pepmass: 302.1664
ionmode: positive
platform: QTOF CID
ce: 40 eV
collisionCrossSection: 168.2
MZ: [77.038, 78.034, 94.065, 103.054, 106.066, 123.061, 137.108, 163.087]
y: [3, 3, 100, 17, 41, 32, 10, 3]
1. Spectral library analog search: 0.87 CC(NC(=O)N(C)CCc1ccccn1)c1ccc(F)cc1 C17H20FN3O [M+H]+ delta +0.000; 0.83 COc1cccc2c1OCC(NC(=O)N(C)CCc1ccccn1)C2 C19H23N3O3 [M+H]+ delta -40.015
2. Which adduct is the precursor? [M+H-2H2O]+
3. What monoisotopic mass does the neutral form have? 337.1790
4. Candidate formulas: C10H24FN9OS (-1.8 ppm), C20H23N3O2 (+3.6 ppm), C15H29FNO4P (-4.7 ppm), C15H21F2N7 (-7.1 ppm); 28 CHNOPSFCl formulas within 10 ppm
5. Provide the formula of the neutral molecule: C20H23N3O2
6. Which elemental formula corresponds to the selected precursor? C20H20N3+
7. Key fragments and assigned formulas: 106.066 C7H8N+; 103.054 C8H7+; 94.065 C6H8N+
8. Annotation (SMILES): C1COCC1c1n[nH]cc1C(=O)N1Cc2ccccc2C2(CCC2)C1
9. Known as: 2'-[3-(oxolan-3-yl)-1H-pyrazole-4-carbonyl]-2',3'-dihydro-1'H-spiro[cyclobutane-1,4'-isoquinoline]
